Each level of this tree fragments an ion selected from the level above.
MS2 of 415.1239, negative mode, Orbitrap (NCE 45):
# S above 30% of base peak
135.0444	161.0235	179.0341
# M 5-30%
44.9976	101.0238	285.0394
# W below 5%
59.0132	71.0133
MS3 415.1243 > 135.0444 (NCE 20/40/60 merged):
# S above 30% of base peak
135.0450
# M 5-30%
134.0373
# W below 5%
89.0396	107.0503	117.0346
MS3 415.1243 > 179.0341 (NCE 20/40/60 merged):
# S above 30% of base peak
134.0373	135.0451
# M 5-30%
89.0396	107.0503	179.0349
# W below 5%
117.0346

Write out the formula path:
C18H23O11- -(C10H16O9)-> C8H7O2-
C18H23O11- -(C9H16O7)-> C9H7O4-
Adduct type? [M-H]-
Suggest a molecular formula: C18H24O11
Class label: Glycerolipids
Compound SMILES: O=C(C=Cc1ccc(O)c(O)c1)OCC(O)COC1OC(CO)C(O)C(O)C1O
What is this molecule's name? Regaloside C
The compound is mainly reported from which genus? Lilium
